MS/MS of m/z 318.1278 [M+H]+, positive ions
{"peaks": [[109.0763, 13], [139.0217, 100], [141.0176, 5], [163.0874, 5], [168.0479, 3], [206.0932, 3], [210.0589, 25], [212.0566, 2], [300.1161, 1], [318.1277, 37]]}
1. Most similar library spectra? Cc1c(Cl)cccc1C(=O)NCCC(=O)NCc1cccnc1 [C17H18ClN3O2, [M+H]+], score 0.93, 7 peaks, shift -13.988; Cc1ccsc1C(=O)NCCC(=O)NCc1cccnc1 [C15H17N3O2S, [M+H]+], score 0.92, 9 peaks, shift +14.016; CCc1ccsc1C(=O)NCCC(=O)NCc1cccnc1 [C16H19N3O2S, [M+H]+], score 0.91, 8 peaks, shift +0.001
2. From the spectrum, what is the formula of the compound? C16H19N3O2S
3. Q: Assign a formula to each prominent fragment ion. 210.0589 C10H12NO2S+; 168.0479 C8H10NOS+; 163.0874 C9H11N2O+; 139.0217 C7H7OS+; 109.0763 C6H9N2+
4. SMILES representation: C(C)c1ccsc1C(=O)NCCC(=O)NCc1ccncc1
5. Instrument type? Bruker timsTOF Pro 2
6. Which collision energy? 20 eV
7. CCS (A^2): 170.1
